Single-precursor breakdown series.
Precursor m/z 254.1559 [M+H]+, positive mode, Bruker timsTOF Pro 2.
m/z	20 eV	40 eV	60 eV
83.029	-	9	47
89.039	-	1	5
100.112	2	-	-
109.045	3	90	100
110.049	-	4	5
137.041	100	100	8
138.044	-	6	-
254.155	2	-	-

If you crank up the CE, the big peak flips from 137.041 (C8H6FO+) to 109.045 (C7H6F+).
- Molecular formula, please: C14H20FNO2
- Proposed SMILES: Cc1cc(F)ccc1C(=O)NC(CO)CC(C)C
